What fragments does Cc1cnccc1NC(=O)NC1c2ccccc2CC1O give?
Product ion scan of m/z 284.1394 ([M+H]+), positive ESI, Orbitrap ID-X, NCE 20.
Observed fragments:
**abundant [> 30 %]** 109.0760, 135.0552
**less abundant [5–30 %]** 133.0648, 150.0913, 284.1396
